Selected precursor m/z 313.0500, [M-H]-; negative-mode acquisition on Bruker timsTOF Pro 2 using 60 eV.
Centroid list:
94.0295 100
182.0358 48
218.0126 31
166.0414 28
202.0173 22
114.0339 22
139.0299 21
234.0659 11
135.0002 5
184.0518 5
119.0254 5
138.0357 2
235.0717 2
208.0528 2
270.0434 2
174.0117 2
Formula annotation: C15H11ClN4O2
What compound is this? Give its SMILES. O=C(Nc1cc(-c2cccc(Cl)c2)n[nH]1)c1cc(O)ccn1
What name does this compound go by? N-[3-(3-chlorophenyl)-1H-pyrazol-5-yl]-4-hydroxypyridine-2-carboxamide
